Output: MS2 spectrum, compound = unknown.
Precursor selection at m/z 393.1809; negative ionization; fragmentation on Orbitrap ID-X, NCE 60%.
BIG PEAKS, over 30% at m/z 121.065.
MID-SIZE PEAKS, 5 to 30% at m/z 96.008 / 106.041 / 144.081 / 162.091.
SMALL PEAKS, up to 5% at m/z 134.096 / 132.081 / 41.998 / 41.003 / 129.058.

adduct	[M-H]-
fragments	162.091 C10H12NO-; 144.081 C10H10N-; 121.065 C8H9O-; 106.041 C7H6O-
formula	C23H26N2O4
smiles	CCOC(=O)C(Cc1c[nH]c2ccccc12)NC(=O)COc1ccc(CC)cc1
